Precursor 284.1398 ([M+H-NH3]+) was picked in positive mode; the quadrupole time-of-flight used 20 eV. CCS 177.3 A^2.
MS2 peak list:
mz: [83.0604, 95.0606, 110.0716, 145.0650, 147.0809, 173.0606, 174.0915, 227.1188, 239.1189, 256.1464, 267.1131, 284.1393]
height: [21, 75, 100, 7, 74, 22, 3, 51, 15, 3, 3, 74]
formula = C16H20N4O2
smiles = COc1cccc2c1CCC2(N)C(=O)NCc1cnn(C)c1
